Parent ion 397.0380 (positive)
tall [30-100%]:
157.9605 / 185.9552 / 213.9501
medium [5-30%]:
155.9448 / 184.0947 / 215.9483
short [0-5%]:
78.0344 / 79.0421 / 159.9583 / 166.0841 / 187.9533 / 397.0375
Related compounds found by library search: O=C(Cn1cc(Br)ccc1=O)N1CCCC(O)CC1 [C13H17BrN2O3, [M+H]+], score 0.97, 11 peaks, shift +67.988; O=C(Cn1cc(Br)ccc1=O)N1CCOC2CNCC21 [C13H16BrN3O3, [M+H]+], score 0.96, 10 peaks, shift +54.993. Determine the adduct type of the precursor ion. [M+H]+. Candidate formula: C14H16BrF3N2O3. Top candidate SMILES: O=C(Cn1cc(Br)ccc1=O)N1CCCC(O)(C(F)(F)F)CC1. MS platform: Bruker timsTOF Pro 2. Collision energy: stepped 20/40/60 eV. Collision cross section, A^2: 172.3.
